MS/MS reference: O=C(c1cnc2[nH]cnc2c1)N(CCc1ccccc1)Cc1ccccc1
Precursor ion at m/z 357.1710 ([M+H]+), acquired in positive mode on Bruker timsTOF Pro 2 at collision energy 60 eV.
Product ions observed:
big peaks [> 30 %]: 91.055	118.040	119.048	120.056	148.051	175.062 | mid-size peaks [5–30 %]: 93.045	103.030	105.070	121.040	132.056	147.067	174.054 | small peaks [≤ 5 %]: 77.039	79.055	92.038	96.056
